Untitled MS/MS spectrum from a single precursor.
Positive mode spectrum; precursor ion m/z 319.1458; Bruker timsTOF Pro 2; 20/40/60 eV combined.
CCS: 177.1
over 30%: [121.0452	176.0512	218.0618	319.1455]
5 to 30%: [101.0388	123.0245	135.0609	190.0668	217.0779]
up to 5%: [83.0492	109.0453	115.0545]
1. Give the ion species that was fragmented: [M+H]+
2. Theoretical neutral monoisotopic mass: 318.1380
3. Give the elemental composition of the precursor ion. C17H20FN2O3+
4. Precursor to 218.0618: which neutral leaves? C5H11NO
5. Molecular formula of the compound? C17H19FN2O3
6. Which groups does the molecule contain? amide; benzene ring; aryl fluoride
7. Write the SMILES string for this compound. c1ccc(F)c(-c2cnc(CCC(=O)NCC3CCOC3)o2)c1
